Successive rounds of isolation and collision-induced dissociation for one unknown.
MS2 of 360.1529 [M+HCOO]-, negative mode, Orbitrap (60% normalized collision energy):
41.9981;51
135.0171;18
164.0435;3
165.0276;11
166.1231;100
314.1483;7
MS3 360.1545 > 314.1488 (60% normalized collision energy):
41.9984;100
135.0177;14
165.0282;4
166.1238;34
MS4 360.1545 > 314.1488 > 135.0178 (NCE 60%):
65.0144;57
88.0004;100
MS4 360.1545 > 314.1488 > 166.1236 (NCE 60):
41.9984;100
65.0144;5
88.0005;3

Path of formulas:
C16H21F3N3O3- -(CH2O2)-> C15H19F3N3O- -(C11H17NO)-> C4H2F3N2-
C16H21F3N3O3- -(CH2O2)-> C15H19F3N3O- -(C5H3F3N2)-> C10H16NO-
1. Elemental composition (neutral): C15H20F3N3O
2. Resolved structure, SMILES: O=C(NCc1ncc(C(F)(F)F)[nH]1)C1CC1C1CCCCC1
3. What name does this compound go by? 2-cyclohexyl-N-{[4-(trifluoromethyl)-1H-imidazol-2-yl]methyl}cyclopropane-1-carboxamide
